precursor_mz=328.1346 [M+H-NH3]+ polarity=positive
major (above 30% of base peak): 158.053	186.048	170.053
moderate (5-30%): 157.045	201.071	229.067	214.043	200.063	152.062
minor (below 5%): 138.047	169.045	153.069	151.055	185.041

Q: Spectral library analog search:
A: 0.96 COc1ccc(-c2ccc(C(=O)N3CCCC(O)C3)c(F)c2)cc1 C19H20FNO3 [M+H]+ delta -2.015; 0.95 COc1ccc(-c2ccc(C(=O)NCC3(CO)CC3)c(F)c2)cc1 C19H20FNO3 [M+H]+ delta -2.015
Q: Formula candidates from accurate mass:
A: C19H21FN2O3 (+0.7 ppm), C20H25O3P (-0.8 ppm), C14H30ClO5P (+5.6 ppm), C17H21ClN6 (+6.5 ppm), C15H25FN4S2 (+9.9 ppm); 62 CHNOPSFCl formulas within 10 ppm
Q: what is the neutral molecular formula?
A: C19H21FN2O3
Q: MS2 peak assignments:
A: 229.067 C14H10FO2+; 214.043 C13H7FO2+; 201.071 C13H10FO+; 200.063 C13H9FO+; 186.048 C12H7FO+; 170.053 C12H7F+; 158.053 C11H7F+; 157.045 C11H6F+
Q: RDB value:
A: 10
Q: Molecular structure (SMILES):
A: COc1ccc(-c2ccc(C(=O)NCC(C)(C)C(N)=O)c(F)c2)cc1
Q: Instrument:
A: Bruker timsTOF Pro 2
Q: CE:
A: 60 eV
Q: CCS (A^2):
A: 178.8
